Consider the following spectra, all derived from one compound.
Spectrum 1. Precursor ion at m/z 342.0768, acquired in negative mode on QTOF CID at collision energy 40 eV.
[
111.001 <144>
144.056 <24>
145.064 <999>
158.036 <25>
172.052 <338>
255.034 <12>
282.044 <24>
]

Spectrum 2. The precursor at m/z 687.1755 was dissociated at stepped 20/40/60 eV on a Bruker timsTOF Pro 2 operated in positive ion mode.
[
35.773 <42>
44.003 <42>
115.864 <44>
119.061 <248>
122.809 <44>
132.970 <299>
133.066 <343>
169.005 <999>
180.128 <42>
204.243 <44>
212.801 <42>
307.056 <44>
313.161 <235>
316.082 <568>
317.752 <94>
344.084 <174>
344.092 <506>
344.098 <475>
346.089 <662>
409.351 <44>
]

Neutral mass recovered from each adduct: 343.0841 from 342.0768 as [M-H]-; 343.0841 from 687.1755 as [2M+H]+.
1. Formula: C16H14ClN5O2
2. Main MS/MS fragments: from the [M-H]- precursor, 111.001 C6H4Cl-
3. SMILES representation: COc1ccc(Cl)cc1C(=O)Nc1ccc(-n2cnnn2)c(C)c1
